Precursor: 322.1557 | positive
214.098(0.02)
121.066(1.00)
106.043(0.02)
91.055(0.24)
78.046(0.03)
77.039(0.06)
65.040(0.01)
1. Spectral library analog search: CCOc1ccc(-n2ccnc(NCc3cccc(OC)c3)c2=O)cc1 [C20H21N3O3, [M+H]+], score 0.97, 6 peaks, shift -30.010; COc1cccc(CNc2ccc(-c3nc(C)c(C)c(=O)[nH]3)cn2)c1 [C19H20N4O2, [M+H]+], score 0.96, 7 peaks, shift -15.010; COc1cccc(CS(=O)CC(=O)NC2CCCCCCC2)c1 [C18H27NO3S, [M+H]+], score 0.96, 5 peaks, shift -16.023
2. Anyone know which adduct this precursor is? [M+H]+
3. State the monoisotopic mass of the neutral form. 321.1477
4. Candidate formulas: C13H24ClF4NO (+0.5 ppm), C11H21ClFN7O (+1.3 ppm), C19H19N3O2 (+2.2 ppm), C11H24ClN7S (-5.7 ppm); 34 CHNOPSFCl formulas within 10 ppm
5. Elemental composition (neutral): C19H19N3O2
6. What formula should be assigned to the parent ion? C19H20N3O2+
7. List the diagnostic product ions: 91.055 = benzyl/tropylium, 77.039 = phenyl
8. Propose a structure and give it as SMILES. c1(-n2ccnc(NCc3cccc(OC)c3)c2=O)cccc(C)c1
9. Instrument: Bruker timsTOF Pro 2
10. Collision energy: 40 eV
11. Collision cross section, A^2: 181.4
